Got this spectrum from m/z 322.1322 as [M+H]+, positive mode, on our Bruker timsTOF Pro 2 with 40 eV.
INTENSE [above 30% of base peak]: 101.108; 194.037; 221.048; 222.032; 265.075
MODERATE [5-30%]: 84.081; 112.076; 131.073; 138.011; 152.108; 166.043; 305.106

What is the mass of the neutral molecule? 321.1244. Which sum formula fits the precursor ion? C16H21ClN3O2+. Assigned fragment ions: 305.106 C16H18ClN2O2+; 265.075 C13H14ClN2O2+; 222.032 C11H9ClNO2+; 221.048 C11H10ClN2O+; 194.037 C10H9ClNO+; 166.043 C9H9ClN+; 138.011 C7H5ClN+; 101.108 C5H13N2+. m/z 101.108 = C5H13N2+. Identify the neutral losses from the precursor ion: H3N (ammonia) to 305.106. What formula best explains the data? C16H20ClN3O2. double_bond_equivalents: 8. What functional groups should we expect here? amide, lactam, secondary amine, benzene ring, piperazine, aryl chloride. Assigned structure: CC1CN(C(=O)C2CCN(c3cccc(Cl)c3)C2=O)CCN1. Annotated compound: 1-(3-chlorophenyl)-3-(3-methylpiperazine-1-carbonyl)pyrrolidin-2-one.
